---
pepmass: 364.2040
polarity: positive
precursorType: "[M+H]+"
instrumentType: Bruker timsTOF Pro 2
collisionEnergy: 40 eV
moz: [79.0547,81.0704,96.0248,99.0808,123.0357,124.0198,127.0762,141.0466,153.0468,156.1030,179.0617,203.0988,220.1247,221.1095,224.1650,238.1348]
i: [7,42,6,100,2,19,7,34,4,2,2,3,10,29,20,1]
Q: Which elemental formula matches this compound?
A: C19H26FN3O3
Q: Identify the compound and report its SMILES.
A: CC1(C(=O)NCC2CCCC2NC(=O)c2ccc(F)cn2)CCOCC1
